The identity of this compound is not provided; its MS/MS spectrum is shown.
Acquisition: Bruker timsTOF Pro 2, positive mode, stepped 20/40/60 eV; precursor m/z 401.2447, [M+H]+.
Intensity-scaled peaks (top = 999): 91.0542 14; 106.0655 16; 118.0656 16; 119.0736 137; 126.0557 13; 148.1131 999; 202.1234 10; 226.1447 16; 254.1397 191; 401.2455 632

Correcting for [M+H]+, the parent compound comes out at 401.2447 - 1.0073 = 400.2374 Da.
Accurate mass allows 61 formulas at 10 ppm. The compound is C23H32N2O4 (+3.0 ppm, 9 rings plus double bonds).
Subformula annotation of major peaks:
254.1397 C13H20NO4+, loss of C10H13N
148.1131 C10H14N+, loss of C13H19NO4
119.0736 C8H9N+, loss of C15H24NO4
Annotation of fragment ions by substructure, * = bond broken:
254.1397 *C(=O)CC(*)C(=O)N1CCOCC2(CCOCC2)C1
148.1131 *CN(*)c1ccc(CCC)cc1
The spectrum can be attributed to 4-{3,8-dioxa-11-azaspiro[5.6]dodecane-11-carbonyl}-1-(4-propylphenyl)pyrrolidin-2-one, C23H32N2O4, CCCc1ccc(N2CC(C(=O)N3CCOCC4(CCOCC4)C3)CC2=O)cc1.
